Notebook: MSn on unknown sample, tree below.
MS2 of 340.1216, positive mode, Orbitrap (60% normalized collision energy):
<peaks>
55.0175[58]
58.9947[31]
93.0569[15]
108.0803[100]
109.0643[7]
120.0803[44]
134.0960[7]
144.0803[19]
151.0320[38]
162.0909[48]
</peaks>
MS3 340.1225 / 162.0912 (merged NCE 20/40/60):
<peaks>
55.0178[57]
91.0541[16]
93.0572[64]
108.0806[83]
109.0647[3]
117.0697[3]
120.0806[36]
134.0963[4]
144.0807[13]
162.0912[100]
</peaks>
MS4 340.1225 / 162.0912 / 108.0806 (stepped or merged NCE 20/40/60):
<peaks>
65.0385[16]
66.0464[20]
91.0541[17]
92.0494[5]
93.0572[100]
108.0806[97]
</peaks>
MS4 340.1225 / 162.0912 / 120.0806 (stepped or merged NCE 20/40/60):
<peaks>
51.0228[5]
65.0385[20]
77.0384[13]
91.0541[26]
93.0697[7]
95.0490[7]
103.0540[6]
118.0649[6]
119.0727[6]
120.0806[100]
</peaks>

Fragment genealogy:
C17H18N5OS+, minus C7H6N4S gives C10H12NO+, minus C3H2O gives C7H10N+
C17H18N5OS+, minus C7H6N4S gives C10H12NO+, minus C2H2O gives C8H10N+
{"adduct": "[M+H]+", "formula": "C17H17N5OS", "smiles": "Cc1cccc(NC(=O)CCSc2nnnn2-c2ccccc2)c1", "name": "N-(3-methylphenyl)-3-[(1-phenyl-1H-tetraazol-5-yl)sulfanyl]propanamide"}
